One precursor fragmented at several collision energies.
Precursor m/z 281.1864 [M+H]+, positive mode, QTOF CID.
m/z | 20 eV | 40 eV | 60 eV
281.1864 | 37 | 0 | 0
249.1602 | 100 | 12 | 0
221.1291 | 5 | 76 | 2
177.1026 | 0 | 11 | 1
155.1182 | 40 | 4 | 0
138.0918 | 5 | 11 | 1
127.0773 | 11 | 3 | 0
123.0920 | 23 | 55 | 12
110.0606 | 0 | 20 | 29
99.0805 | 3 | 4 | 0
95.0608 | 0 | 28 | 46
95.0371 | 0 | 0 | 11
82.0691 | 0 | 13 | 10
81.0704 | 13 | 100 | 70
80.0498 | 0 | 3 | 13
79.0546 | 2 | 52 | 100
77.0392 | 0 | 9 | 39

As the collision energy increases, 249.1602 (C14H21N2O2+) gives way to 79.0546 (C6H7+) as the dominant ion.
1. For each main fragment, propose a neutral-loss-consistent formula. 249.1602 C14H21N2O2+; 221.1291 C12H17N2O2+; 177.1026 C10H13N2O+; 155.1182 C8H15N2O+; 123.0920 C7H11N2+; 95.0608 C5H7N2+; 95.0371 C5H5NO+; 81.0704 C6H9+
2. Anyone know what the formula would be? C15H24N2O3
3. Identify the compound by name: 3-[1-(2-methoxyethyl)cyclobutyl]-5-(oxepan-4-yl)-1,2,4-oxadiazole
4. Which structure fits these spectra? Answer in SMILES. COCCC1(c2noc(C3CCCOCC3)n2)CCC1
